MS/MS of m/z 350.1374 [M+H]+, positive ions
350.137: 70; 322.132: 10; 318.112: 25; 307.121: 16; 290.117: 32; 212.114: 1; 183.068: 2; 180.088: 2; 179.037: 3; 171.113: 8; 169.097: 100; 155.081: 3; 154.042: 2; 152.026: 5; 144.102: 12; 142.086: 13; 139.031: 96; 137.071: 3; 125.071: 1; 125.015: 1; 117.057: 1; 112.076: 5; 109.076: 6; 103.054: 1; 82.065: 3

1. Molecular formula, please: C16H20ClN5O2
2. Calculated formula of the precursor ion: C16H21ClN5O2+
3. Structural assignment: c1cc(CCn2nnnc2N2CCC(C(=O)OC)CC2)ccc1Cl
4. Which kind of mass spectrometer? Orbitrap ID-X
5. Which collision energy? NCE 20
